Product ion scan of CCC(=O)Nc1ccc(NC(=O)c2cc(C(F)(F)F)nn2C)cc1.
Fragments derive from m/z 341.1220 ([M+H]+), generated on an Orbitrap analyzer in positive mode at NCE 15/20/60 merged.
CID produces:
91.0539 (23), 98.0960 (25), 107.0600 (85, C6H7N2+), 131.0411 (98, C5H5F2N2+), 177.0268 (24, C6H4F3N2O+), 317.1244 (100), 321.1158 (83, C15H15F2N4O2+), 341.1207 (21, C15H16F3N4O2+)
